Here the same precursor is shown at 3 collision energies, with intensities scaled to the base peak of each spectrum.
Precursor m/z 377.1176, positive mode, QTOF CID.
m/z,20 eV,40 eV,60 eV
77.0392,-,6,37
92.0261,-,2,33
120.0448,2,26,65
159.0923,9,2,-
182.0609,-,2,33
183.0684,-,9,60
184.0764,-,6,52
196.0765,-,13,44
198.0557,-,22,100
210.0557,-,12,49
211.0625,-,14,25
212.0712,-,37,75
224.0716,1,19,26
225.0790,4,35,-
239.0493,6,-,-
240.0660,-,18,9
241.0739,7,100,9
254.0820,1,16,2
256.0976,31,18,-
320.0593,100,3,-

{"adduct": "[M+H]+", "fragments": "320.0593 C15H14NO5S+; 120.0448 C7H6NO+; 92.0261 C6H4O+; 77.0392 C6H5+", "formula": "C18H20N2O5S", "smiles": "C=CCNC(=O)c1ccccc1NS(=O)(=O)c1cc(OC)ccc1OC"}
